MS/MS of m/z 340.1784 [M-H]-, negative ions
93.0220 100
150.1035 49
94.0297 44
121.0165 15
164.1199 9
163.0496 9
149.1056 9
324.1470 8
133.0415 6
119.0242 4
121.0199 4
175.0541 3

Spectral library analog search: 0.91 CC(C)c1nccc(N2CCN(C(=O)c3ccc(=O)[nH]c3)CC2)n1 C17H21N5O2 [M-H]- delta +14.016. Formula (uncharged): C18H23N5O2. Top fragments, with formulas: 324.1470 C17H18N5O2-; 164.1199 C9H14N3-; 163.0496 C8H7N2O2-; 150.1035 C8H12N3-; 94.0297 C5H4NO-. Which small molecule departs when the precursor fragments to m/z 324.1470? CH4. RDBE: 10. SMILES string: Cc1cc(N2CCN(C(=O)c3ccc(O)nc3)CC2)nc(C(C)C)n1. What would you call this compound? 5-{4-[6-methyl-2-(propan-2-yl)pyrimidin-4-yl]piperazine-1-carbonyl}pyridin-2-ol. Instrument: Bruker timsTOF Pro 2. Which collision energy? 60 eV. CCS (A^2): 199.7.
